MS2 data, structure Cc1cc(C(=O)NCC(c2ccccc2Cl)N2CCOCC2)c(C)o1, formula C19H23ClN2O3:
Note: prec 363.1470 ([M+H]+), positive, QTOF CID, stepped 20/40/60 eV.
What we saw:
> 30 %:
123.0444 [C7H7O2+] 276.0794 [C15H15ClNO2+]
5–30 %:
81.0330 [C5H5O+] 363.1481 [C19H24ClN2O3+]
Ion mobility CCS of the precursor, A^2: 185.8
